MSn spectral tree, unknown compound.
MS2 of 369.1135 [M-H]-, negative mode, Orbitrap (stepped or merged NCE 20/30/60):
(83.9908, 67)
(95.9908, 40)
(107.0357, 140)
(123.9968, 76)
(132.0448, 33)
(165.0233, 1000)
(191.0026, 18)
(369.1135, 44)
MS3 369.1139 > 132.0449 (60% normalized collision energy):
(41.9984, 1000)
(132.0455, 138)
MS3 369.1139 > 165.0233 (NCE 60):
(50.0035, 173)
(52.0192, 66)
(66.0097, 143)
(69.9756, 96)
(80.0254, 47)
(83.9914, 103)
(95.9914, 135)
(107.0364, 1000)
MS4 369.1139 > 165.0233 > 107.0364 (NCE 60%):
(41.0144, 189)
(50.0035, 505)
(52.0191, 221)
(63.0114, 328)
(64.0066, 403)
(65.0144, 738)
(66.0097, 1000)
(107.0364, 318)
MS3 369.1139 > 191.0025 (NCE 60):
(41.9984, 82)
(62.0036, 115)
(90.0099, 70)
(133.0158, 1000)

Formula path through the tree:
C17H17N6O2S- -(C9H11N5OS)-> C8H6NO-
C17H17N6O2S- -(C11H12N2O2)-> C6H5N4S- -(C2H2S)-> C4H3N4-
C17H17N6O2S- -(C10H14N2O)-> C7H3N4OS-
1. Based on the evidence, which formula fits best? C17H18N6O2S
2. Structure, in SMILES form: CN(C)C(=O)Cc1ccccc1NC(=O)Nc1cn[nH]c1-c1nccs1
3. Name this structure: N,N-dimethyl-2-[2-({[3-(1,3-thiazol-2-yl)-1H-pyrazol-4-yl]carbamoyl}amino)phenyl]acetamide
